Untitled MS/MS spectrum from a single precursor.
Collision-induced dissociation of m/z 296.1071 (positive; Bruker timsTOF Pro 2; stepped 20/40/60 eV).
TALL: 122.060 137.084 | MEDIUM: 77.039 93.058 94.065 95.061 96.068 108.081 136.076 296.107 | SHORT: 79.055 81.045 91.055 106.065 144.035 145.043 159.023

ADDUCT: [M+H]+
FORMULA: C13H17N3O3S
GROUPS: methoxy, aniline nitrogen, sulfonamide, benzene ring, pyrazole
SMILES: COc1ccc(C)cc1NS(=O)(=O)c1cn(C)nc1C
